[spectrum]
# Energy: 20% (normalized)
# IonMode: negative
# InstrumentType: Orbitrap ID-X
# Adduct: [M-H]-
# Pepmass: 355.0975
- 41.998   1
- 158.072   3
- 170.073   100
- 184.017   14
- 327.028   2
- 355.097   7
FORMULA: C18H17ClN4O2
GROUPS: amide, methoxy, benzene ring, aryl chloride
SMILES: COc1cc(Cl)cc(C(=O)NCCc2cnn(-c3ccccc3)n2)c1
